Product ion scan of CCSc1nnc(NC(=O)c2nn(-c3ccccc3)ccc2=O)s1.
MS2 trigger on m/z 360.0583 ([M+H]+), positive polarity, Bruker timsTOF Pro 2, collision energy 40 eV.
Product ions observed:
Intense (over 30%) at m/z 171.0559 [C10H7N2O+].
Moderate (5 to 30%) at m/z 116.0503, 142.0536 [C9H6N2+], 199.0509 [C11H7N2O2+].
Faint (up to 5%) at m/z 143.0608 [C9H7N2+], 173.0714 [C10H9N2O+], 187.9953 [C5H6N3OS2+].
Collision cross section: 184.3
